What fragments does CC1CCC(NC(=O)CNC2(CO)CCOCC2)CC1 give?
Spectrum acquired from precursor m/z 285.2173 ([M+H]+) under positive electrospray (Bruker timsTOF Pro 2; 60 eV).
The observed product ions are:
mass	Rel. Int.	ion
67.0540	10	C5H7+
72.0814	4	C4H10N+
77.0401	32	C6H5+
79.0549	18	C6H7+
81.0573	5	C5H7N+
82.0667	7	C5H8N+
86.0611	5	C4H8NO+
97.0649	33	C6H9O+
97.1016	100	C7H13+
98.0972	6	C6H12N+
100.0770	23	C5H10NO+
114.1282	23	C7H16N+
